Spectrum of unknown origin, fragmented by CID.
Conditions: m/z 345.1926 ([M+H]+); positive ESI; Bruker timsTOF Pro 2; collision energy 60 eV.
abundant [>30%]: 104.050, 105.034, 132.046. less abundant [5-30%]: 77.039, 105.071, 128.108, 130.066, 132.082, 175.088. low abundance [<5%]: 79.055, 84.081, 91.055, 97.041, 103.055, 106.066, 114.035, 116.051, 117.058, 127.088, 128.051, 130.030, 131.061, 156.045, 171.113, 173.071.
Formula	C18H24N4O3
Groups	tertiary amine, urea, benzene ring, morpholine
Smiles	Cc1noc(-c2ccccc2)c1NC(=O)NCCN1CCOC(C)C1
